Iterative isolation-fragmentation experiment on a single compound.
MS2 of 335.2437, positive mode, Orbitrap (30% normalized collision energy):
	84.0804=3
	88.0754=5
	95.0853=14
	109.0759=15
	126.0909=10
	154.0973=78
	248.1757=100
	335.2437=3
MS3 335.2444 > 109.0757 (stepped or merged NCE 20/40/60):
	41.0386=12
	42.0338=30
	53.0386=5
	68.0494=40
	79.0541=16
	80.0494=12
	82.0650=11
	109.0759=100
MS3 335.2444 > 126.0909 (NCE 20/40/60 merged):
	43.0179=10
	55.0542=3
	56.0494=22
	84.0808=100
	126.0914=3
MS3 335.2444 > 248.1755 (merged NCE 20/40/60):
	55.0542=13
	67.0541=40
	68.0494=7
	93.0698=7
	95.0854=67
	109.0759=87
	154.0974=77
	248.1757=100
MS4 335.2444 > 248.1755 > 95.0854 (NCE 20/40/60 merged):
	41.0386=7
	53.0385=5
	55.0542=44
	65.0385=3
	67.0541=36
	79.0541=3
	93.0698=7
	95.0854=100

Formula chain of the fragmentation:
C18H31N4O2+ -(C12H22N2O2)-> C6H9N2+
C18H31N4O2+ -(C11H19N3O)-> C7H12NO+
C18H31N4O2+ -(C4H9NO)-> C14H22N3O+ -(C7H11N3O)-> C7H11+
1. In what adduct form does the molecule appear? [M+H]+
2. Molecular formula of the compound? C18H30N4O2
3. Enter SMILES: Cc1cc(C)n(CC(=O)NCC2(N3CCOCC3)CCCCC2)n1
